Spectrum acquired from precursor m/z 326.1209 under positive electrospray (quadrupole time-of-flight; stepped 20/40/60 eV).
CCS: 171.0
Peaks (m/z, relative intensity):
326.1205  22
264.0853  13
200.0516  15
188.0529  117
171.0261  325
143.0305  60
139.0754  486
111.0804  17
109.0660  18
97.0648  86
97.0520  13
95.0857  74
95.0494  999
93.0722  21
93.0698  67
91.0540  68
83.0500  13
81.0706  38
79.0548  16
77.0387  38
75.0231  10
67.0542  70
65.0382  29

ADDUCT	[M+H-H2O]+
NEUTRAL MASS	343.1231
CANDIDATE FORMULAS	C20H14FN5 (+2.5 ppm), C12H15F6N5 (+3.0 ppm), C16H19F2NO5 (+3.1 ppm), C10H26N5O2PS2 (-6.9 ppm); 62 CHNOPSFCl formulas within 10 ppm
FORMULA	C16H19F2NO5
RDBE	7
SMILES	COc1ccc(F)c(C(=O)NCC(C(=O)O)C2CCOCC2)c1F
